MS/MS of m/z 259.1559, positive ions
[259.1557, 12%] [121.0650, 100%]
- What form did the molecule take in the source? [M+H]+
- Neutral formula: C14H18N4O
- Candidate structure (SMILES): COc1ccc(CNc2nnc(C3CC3)n2C)cc1
- Which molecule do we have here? 5-cyclopropyl-N-[(4-methoxyphenyl)methyl]-4-methyl-4H-1,2,4-triazol-3-amine
- MS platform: Bruker timsTOF Pro 2
- CE: 20 eV
- CCS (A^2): 162.4
